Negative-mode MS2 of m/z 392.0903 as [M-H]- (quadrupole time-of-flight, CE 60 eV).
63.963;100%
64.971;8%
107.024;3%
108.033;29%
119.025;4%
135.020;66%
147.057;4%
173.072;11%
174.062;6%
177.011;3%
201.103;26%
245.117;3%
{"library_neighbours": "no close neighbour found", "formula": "C15H18F3N3O4S", "fragments": "135.020 C6H3N2O2-, 119.025 C6H3N2O-, 108.033 C5H4N2O-, 64.971 HO2S-, 63.963 O2S-", "smiles": "C12CCC(CCN(C(=O)Nc3ccc(OCC(F)(F)F)nc3)C1)S2(=O)=O"}
